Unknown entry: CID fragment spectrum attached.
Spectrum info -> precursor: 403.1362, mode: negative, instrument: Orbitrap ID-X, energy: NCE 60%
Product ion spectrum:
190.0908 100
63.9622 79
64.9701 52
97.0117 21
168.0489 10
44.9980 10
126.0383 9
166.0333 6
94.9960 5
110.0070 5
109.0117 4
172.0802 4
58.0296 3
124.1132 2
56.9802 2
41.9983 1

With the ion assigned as [M+HCOO]-, the free molecule has mass 403.1362 - 44.9982 = 358.1380.
42 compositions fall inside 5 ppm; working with C16H26N2O3S2 (-1.4 ppm; RDBE 5).
Formulas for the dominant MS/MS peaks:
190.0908 C8H16NO2S-, loss of C9H11NO3S
168.0489 C8H10NOS-, loss of C9H17NO4S
166.0333 C8H8NOS-, loss of C9H19NO4S
126.0383 C6H8NS-, loss of C11H19NO5S
97.0117 C5H5S-, loss of C12H22N2O5S
64.9701 HO2S-, loss of C17H26N2O3S
63.9622 O2S-, loss of C17H27N2O3S
Rough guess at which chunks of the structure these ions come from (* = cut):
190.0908 *S(=O)(=O)NC1CCCCCCC1
168.0489 *c1ccc(CCNC(C)=O)s1
166.0333 *c1ccc(CCNC(C)=O)s1
126.0383 *NCCc1ccc(*)s1
Best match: CC(=O)NCCc1ccc(S(=O)(=O)NC2CCCCCCC2)s1 [C16H26N2O3S2]
Heads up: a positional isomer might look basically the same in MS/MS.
